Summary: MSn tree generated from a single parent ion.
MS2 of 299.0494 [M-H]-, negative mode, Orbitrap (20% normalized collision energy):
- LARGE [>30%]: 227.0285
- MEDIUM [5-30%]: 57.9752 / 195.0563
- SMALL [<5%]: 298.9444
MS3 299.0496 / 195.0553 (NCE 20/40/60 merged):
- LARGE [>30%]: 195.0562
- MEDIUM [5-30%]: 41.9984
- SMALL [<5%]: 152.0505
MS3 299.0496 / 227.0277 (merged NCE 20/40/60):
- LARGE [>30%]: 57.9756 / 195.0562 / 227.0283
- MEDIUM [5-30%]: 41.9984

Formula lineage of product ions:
C15H11N2O3S-, minus C3H4O2S gives C12H7N2O-
C15H11N2O3S-, minus C3H4O2 gives C12H7N2OS-
Which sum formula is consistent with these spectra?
C15H12N2O3S
Tentative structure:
O=C(O)CCSc1nnc(-c2ccc3ccccc3c2)o1
Common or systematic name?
3-((5-(Naphthalen-2-yl)-1,3,4-oxadiazol-2-yl)thio)propanoic acid
